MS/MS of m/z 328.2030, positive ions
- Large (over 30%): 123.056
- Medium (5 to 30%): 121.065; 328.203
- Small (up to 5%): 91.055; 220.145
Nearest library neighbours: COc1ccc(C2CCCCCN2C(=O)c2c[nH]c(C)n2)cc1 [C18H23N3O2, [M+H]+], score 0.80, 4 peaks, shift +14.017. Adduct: [M+H]+. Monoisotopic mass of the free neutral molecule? 327.1947. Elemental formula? C19H25N3O2. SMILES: COc1ccc(C2CCCCCN2C(=O)c2cnn(C)c2C)cc1. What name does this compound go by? 1-(1,5-dimethyl-1H-pyrazole-4-carbonyl)-2-(4-methoxyphenyl)azepane. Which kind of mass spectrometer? Bruker timsTOF Pro 2. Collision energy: stepped 20/40/60 eV. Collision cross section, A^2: 177.3.
